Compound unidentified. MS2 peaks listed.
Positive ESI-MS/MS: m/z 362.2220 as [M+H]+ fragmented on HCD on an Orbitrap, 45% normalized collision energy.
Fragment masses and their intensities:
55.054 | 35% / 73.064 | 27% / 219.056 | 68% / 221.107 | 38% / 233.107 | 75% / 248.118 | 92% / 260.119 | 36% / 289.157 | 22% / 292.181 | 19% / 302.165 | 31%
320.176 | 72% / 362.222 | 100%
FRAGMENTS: 320.176 C20H22N3O+; 248.118 C16H14N3+; 233.107 C16H13N2+
FORMULA: C23H27N3O
RDBE: 12
GROUPS: alcohol, aniline nitrogen, benzene ring
SMILES: CC(C)N(CCCCO)c1cnc(-c2ccccc2)c(-c2ccccc2)n1
